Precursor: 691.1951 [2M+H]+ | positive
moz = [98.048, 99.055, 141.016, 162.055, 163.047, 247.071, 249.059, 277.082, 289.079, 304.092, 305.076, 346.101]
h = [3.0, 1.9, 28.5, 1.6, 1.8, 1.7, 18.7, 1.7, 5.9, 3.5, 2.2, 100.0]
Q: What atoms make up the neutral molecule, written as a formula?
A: C17H13F2N3O3
Q: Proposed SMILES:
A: Cc1noc(COc2ccc(NC(=O)c3ccc(F)c(F)c3)cc2)n1
Q: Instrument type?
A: Bruker timsTOF Pro 2
Q: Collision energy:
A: stepped 20/40/60 eV
Q: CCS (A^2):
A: 241.8
